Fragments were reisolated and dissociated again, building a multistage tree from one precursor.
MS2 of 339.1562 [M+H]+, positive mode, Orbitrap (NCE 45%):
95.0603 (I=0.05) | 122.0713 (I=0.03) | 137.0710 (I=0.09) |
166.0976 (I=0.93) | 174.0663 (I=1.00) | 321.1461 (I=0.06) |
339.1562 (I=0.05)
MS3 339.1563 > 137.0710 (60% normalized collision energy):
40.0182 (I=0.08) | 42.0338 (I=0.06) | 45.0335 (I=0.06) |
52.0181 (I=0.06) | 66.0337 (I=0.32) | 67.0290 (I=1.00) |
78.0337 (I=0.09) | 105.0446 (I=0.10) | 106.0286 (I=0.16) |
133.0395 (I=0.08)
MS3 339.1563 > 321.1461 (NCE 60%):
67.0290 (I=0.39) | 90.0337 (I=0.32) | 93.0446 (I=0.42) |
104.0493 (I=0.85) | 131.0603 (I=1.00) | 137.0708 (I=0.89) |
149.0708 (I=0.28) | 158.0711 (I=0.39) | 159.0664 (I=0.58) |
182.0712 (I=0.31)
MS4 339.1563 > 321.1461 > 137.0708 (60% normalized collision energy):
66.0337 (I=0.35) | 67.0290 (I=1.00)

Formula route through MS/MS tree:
C17H19N6O2+ -(H2O)-> C17H17N6O+
formula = C17H18N6O2
smiles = Cc1nc2ccc(NC(=O)c3cc(N4CCOCC4)ncn3)cc2[nH]1
